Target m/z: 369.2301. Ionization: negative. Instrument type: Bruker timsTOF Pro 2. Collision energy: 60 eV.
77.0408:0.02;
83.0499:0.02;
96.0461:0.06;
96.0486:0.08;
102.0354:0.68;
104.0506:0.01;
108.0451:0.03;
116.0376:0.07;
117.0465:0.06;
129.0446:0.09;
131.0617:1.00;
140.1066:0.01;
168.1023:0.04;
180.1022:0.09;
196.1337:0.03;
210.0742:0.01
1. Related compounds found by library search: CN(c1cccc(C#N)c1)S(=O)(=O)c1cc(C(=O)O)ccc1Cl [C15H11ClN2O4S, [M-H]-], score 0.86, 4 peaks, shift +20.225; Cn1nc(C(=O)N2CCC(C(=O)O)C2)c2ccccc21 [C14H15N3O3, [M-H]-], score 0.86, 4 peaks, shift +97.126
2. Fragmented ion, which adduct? [M-H]-
3. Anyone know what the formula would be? C21H30N4O2
4. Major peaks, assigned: 131.0617 C8H7N2-; 129.0446 C8H5N2-; 102.0354 C7H4N-
5. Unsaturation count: 9
6. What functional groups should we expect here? amide; lactam; benzene ring; imidazole
7. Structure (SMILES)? c12ccccc1n(C)c(C(C)(C)NC(=O)C1CC(=O)N(C(CC)CC)C1)n2
